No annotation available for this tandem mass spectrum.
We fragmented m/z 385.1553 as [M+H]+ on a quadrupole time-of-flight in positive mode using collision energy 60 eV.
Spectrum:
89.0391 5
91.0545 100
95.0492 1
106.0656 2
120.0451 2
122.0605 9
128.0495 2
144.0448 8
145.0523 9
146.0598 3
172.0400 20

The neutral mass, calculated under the [M+H]+ assumption, is 385.1553 - 1.0073 = 384.1480 Da.
Formula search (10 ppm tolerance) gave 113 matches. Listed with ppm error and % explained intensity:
C17H20N8OS -0.1 ppm, 100%
C18H26Cl2N4O -0.9 ppm, 100%
C21H21FN2O4 -1.3 ppm, 100%
C24H20N2O3 +1.6 ppm, 100%
C14H18F2N8O3 +2.7 ppm, 100%
Rather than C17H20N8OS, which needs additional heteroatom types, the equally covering C24H20N2O3 is selected (+1.6 ppm, RDBE 16).
Interpretation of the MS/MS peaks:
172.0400 C10H6NO2+, loss of C14H15NO
145.0523 C9H7NO+, loss of C15H14NO2
144.0448 C9H6NO+, loss of C15H15NO2
122.0605 C7H8NO+, loss of C17H13NO2
91.0545 C7H7+, loss of C17H14N2O3; benzyl/tropylium
Substructures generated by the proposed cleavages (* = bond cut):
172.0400 *C(=O)c1c[nH]c(=O)c2ccccc12
145.0523 *c1c[nH]c(=O)c2ccccc12
144.0448 *c1c[nH]c(=O)c2ccccc12
122.0605 *NCc1ccc(O*)cc1
Formula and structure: C24H20N2O3; O=C(NCc1ccc(OCc2ccccc2)cc1)c1c[nH]c(=O)c2ccccc12
